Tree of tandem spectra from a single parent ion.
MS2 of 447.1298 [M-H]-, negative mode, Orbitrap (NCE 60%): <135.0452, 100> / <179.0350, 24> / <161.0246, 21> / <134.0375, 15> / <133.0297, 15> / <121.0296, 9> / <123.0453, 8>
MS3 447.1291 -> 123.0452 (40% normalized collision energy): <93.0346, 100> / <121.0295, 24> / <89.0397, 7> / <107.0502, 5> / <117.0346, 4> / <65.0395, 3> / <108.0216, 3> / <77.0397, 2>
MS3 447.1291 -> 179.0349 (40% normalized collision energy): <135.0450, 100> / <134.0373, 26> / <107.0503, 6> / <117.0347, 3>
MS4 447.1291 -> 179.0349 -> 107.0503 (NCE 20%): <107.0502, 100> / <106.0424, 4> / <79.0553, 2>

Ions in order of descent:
C22H23O10- -(C15H16O8)-> C7H7O2-
C22H23O10- -(C13H16O6)-> C9H7O4- -(C2O3)-> C7H7O-
{"formula": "C22H24O10", "class": "Carbohydrates and carbohydrate conjugates", "smiles": "O=C(C=Cc1ccc(O)c(O)c1)OCc1ccccc1OC1OC(CO)C(O)C(O)C1O", "name": "populoside"}
